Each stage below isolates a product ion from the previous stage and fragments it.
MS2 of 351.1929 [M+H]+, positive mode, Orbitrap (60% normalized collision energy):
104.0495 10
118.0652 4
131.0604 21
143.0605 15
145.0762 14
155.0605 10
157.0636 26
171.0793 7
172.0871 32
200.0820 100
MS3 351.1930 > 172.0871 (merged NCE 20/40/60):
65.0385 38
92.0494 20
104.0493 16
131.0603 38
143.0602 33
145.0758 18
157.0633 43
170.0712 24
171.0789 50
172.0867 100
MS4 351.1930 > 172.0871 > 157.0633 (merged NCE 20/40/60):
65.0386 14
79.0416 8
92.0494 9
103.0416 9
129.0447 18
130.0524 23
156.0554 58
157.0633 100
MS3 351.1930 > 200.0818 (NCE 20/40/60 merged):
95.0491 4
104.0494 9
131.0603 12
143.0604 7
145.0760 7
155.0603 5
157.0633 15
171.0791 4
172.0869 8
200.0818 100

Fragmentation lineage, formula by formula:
C19H23N6O+ -(C9H13N3O)-> C10H10N3+ -(CH3)-> C9H7N3+
C19H23N6O+ -(C8H13N3)-> C11H10N3O+
Formula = C19H22N6O
Smiles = Cn1ccc(Nc2ccc(C(=O)N3CCC(c4ncc[nH]4)CC3)cc2)n1
